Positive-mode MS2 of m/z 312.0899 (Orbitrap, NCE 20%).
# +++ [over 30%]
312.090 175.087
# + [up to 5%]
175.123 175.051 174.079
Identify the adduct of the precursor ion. [M+H]+
Candidate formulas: C17H14ClN3O (+0.3 ppm), C11H19Cl2F4N (-1.4 ppm), C13H15FN3O3P (-2.8 ppm); 26 CHNOPSFCl formulas within 5 ppm
Which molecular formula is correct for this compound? C17H14ClN3O
Candidate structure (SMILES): CCc1nc2ccccc2c(=O)n1N=Cc1ccc(Cl)cc1
Identify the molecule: 3-[(4-chlorobenzylidene)amino]-2-ethyl-4(3H)-quinazolinone
